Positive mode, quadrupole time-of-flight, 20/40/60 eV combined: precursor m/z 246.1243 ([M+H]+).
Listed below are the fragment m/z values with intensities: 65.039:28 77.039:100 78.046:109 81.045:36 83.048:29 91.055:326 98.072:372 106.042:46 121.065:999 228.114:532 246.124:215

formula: C13H15N3O2
smiles: c1ccc(CC(=O)Nc2ccn(C)n2)cc1OC
name: 2-(3-methoxyphenyl)-N-(1-methyl-1H-pyrazol-3-yl)acetamide
